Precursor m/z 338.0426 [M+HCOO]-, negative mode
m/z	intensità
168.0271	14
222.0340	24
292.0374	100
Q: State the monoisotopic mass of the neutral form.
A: 293.0446
Q: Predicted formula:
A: C10H10F3N3O2S
Q: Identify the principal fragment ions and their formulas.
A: 292.0374 C10H9F3N3O2S-; 222.0340 C9H8N3O2S-
Q: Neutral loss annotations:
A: CH2O2 (formic acid from the adduct) to 292.0374
Q: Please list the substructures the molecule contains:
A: amide, alcohol, imidazole, thiazole, trifluoromethyl
Q: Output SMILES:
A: CC(O)(CNC(=O)c1csc2cncn12)C(F)(F)F
Q: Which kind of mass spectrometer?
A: Orbitrap ID-X
Q: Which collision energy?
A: NCE 20
